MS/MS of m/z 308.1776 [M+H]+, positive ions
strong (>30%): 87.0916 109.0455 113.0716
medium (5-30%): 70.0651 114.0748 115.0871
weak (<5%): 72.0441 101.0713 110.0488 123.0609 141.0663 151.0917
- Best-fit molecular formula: C16H22FN3O2
- Annotate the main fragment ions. 115.0871 C5H11N2O+, 113.0716 C5H9N2O+, 109.0455 C7H6F+, 87.0916 C4H11N2+, 70.0651 C4H8N+
- Deduced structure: CC1CN(C(=O)NCC(C)(C)c2cccc(F)c2)CC(=O)N1
- MS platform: Bruker timsTOF Pro 2
- CE: 40 eV
- CCS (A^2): 171.4
